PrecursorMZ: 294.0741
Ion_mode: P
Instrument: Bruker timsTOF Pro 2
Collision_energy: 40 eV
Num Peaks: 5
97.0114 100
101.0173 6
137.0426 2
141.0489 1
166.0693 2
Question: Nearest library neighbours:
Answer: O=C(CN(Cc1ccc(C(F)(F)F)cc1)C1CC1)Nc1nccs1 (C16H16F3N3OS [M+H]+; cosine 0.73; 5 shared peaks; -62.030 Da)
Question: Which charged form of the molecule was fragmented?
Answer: [M+H]+
Question: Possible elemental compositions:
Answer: C10H8FN7O3 (-1.5 ppm), C10H13F6NS (-1.6 ppm), C13H15N3OS2 (+4.0 ppm), C10H17ClN3O3P (-9.5 ppm); 52 CHNOPSFCl formulas within 10 ppm
Question: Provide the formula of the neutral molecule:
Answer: C13H15N3OS2
Question: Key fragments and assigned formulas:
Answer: 101.0173 C3H5N2S+; 97.0114 C5H5S+
Question: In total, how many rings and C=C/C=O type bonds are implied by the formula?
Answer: 8
Question: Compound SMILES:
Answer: O=C(CN(Cc1ccsc1)C1CC1)Nc1nccs1
Question: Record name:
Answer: 2-{cyclopropyl[(thiophen-3-yl)methyl]amino}-N-(1,3-thiazol-2-yl)acetamide
